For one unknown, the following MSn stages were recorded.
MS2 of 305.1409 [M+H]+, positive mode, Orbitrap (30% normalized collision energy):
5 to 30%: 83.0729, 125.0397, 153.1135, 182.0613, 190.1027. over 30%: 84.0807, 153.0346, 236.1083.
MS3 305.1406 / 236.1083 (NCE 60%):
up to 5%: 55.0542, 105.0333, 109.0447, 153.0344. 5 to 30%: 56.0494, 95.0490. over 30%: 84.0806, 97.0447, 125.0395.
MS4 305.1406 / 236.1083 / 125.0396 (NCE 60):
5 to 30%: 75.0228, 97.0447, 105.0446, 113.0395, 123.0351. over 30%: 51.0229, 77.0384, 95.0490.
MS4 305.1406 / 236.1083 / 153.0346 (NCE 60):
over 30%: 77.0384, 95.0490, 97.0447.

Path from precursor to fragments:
C15H18FN4O2+, minus C2H3N3 gives C13H15FNO2+, minus C6H9NO gives C7H6FO+
C15H18FN4O2+, minus C2H3N3 gives C13H15FNO2+, minus C5H9N gives C8H6FO2+
Predicted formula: C15H17FN4O2
Structural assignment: O=C(O)C(c1ccccc1F)N1CCCC(n2cncn2)C1
